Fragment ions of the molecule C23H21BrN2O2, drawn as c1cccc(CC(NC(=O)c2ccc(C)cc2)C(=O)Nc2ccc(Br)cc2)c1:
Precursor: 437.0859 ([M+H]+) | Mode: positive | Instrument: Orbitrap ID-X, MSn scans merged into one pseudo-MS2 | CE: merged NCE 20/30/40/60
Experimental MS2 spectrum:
> 30 %: 65.038; 91.054; 119.049; 238.122
5–30 %: 109.065; 119.060; 266.117
